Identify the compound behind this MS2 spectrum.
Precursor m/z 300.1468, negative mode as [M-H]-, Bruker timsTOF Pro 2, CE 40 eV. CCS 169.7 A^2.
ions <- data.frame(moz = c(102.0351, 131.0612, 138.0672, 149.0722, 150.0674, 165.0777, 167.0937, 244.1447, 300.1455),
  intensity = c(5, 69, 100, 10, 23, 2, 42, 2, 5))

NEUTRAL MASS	301.1539
PRECURSOR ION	C15H18N5O2-
FRAGMENTS	167.0937 C7H11N4O-; 138.0672 C6H8N3O-; 131.0612 C8H7N2-
FORMULA	C15H19N5O2
RDBE	9
GROUPS	amide, aniline nitrogen, benzene ring, piperidine
SMILES	CNc1ccccc1C(=O)N1CCCC(c2nc(=O)[nH][nH]2)C1
NAME	5-{1-[2-(methylamino)benzoyl]piperidin-3-yl}-2,3-dihydro-1H-1,2,4-triazol-3-one
